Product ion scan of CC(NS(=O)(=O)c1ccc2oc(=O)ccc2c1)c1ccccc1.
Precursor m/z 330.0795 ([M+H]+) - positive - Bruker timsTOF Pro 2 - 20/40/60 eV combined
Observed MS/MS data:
mz,intensity,formula
89.0388,13,C7H5+
90.0462,9,C7H6+
91.0545,18,C7H7+
102.0464,8,C8H6+
117.0334,15,C8H5O+
118.0419,38,C8H6O+
118.0655,17,C8H8N+
120.0814,10,C8H10N+
145.0292,17,C9H5O2+
146.0366,39,C9H6O2+
226.0175,100,C9H8NO4S+
330.0794,96,C17H16NO4S+
